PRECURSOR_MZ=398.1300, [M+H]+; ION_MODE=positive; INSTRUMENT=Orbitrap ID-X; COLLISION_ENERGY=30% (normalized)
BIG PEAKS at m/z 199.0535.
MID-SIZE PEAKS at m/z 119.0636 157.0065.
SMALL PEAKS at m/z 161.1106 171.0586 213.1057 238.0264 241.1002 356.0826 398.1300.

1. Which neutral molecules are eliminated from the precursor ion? C3H6 (propene) to 356.0826
2. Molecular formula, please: C18H24ClN3O3S
3. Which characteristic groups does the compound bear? amide, lactam, methoxy, thioether, benzene ring, aryl chloride
4. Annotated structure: COc1ccc(Cl)cc1NC(=O)CC1SC(=NC(C)C)N(C(C)C)C1=O
